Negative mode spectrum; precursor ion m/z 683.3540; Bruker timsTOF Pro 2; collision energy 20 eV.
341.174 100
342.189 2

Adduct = [2M-H]-
Formula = C17H22N6O2
